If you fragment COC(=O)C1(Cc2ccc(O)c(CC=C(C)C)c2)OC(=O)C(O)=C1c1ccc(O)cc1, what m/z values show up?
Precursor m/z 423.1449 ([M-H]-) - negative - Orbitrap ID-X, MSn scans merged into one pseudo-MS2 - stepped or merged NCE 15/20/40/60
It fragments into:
**ABUNDANT [> 30 %]** 117.0346 [C8H5O-] 145.0295 [C9H5O2-] 205.0500 [C11H9O4-] 249.0394 [C12H9O6-] 291.1376 [C20H19O2-] 363.1215 [C22H19O5-] 364.1290 [C22H20O5-]
**LESS ABUNDANT [5–30 %]** 132.0217 [C8H4O2-] 133.0295 [C8H5O2-] 146.0373 [C9H6O2-] 162.0323 [C9H6O3-] 189.0190 [C10H5O4-] 203.0346 [C11H7O4-] 204.0422 [C11H8O4-] 247.0755 319.0593 [C19H11O5-]
